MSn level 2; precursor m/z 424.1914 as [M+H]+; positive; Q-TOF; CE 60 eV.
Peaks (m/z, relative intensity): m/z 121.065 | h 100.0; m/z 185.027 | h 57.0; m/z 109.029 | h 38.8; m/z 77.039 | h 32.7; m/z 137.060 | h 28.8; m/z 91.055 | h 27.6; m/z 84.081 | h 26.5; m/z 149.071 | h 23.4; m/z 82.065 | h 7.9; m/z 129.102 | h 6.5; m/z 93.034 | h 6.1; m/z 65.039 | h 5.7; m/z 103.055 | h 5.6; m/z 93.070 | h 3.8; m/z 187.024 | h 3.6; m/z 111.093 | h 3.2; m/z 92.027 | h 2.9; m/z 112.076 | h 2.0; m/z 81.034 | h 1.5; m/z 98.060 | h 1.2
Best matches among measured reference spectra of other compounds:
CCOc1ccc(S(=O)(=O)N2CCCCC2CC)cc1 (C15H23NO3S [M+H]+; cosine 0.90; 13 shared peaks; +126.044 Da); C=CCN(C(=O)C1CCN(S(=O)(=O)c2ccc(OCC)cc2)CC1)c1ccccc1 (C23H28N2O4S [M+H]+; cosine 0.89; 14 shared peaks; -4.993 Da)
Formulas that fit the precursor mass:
C15H32F3N3O3S2 (+1.0 ppm), C20H29N3O5S (+3.1 ppm), C13H26FN9O4S (+6.8 ppm); 126 CHNOPSFCl formulas within 10 ppm
From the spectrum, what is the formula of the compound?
C20H29N3O5S
Write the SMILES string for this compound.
CCOc1ccc(S(=O)(=O)N2CCC(C(=O)NC3C(=O)NCCC3C)CC2)cc1
